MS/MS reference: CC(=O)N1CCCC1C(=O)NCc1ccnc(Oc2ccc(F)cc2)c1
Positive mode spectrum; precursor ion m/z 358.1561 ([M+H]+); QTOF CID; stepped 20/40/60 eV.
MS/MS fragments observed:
(70.0654,100) C4H8N+
(94.0528,3) C5H6N2+
(95.0611,2)
(100.0765,3) C5H10NO+
(105.0452,3) C6H5N2+
(106.0529,3) C6H6N2+
(112.0760,83) C6H10NO+
(123.0556,5) C6H7N2O+
(140.0711,37) C7H10NO2+
(174.0723,2) C11H9FN+
(190.0668,3) C11H9FNO+
(217.0779,8) C12H10FN2O+
(218.0852,11) C12H11FN2O+
(219.0928,8) C12H12FN2O+
(316.1446,4) C17H19FN3O2+
(358.1568,85) C19H21FN3O3+
Collision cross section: 182.8
